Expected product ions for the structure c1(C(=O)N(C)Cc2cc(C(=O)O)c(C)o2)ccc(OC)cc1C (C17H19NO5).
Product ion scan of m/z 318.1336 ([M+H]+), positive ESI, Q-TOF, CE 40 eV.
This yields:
79.019 : 5 = C5H3O+; 91.055 : 5 = C7H7+; 93.035 : 4 = C6H5O+
108.058 : 4 = C7H8O+; 121.029 : 69 = C7H5O2+; 121.066 : 11 = C8H9O+
123.081 : 8 = C8H11O+; 139.039 : 100 = C7H7O3+; 149.060 : 77 = C9H9O2+
180.102 : 5 = C10H14NO2+
